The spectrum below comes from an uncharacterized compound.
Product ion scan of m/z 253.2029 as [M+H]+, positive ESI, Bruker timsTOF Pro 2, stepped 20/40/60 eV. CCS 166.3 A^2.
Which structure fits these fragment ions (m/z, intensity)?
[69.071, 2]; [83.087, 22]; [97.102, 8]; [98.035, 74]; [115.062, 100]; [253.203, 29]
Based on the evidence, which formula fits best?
C13H24N4O
Best-matching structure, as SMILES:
CC(C)CCC1CCCC1NCc1nc(=O)[nH][nH]1
